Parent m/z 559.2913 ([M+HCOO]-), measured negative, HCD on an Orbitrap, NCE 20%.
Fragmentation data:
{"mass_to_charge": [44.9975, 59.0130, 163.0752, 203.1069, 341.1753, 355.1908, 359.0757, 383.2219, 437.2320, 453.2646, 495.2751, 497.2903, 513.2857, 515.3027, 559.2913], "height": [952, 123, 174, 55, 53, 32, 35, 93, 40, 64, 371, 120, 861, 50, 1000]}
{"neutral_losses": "CH2O2 (formic acid from the adduct) to 513.2857", "formula": "C30H42O7", "name": "Cucurbitacin I", "smiles": "CC(C)(O)C=CC(=O)C(C)(O)C1C(O)CC2(C)C3CC=C4C(C=C(O)C(=O)C4(C)C)C3(C)C(=O)CC12C"}
